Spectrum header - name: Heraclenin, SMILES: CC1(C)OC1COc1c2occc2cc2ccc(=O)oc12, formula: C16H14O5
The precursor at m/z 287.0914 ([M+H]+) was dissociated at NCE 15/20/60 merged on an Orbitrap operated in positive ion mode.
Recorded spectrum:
# +++ (30-100%)
147.044; 203.034
# ++ (5-30%)
65.038; 67.054; 85.065; 131.049; 145.028; 173.023; 175.039; 201.018; 269.081; 287.092
